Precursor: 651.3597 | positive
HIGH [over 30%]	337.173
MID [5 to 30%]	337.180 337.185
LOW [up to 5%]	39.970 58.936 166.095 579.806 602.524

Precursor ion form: [2M+Na]+
What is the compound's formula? C16H22N6O
For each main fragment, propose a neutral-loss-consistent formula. 337.173 C16H22N6NaO+
double_bond_equivalents: 9
Annotation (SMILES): CC(C)c1n[nH]c(C2CN(C(=O)c3cc[nH]n3)CC2C2CC2)n1
Instrument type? Bruker timsTOF Pro 2
Energy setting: 20 eV
CCS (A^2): 261.7
